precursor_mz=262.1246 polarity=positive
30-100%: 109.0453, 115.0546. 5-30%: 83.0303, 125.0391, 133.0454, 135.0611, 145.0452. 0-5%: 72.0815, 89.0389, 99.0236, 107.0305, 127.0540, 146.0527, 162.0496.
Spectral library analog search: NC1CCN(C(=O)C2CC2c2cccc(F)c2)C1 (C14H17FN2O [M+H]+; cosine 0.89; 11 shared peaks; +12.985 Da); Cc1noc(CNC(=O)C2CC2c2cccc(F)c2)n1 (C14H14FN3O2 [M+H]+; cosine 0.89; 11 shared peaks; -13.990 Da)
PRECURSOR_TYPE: [M+H]+
Formulas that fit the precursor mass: C10H19F4NS (-0.4 ppm), C15H16FNO2 (+3.1 ppm), C9H18F3NO4 (-5.6 ppm), C10H19N3O3S (+10.0 ppm); 14 CHNOPSFCl formulas within 10 ppm
Neutral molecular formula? C15H16FNO2
Which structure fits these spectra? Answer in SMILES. C1(Cc2ccc(F)cc2)CC(=O)N(CC(=C)C)C1=O
Instrument: Bruker timsTOF Pro 2
Energy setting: 60 eV
CCS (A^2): 153.9
